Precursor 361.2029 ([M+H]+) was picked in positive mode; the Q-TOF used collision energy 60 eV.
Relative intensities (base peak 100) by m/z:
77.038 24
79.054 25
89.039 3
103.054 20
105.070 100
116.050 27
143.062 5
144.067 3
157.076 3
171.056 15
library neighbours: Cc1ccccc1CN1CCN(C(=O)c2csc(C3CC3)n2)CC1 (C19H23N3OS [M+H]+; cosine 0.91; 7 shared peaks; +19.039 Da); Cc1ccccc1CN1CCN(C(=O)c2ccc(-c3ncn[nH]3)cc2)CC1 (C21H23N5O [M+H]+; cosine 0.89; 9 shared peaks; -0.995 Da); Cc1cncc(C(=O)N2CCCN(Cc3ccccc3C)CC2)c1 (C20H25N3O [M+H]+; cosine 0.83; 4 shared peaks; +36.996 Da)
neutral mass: 360.1950
formula: C22H24N4O
fragments: 116.050 C8H6N+, 105.070 C8H9+, 79.054 C6H7+
smiles: Cc1ccccc1CN1CCN(C(=O)c2cncn2-c2ccccc2)CC1
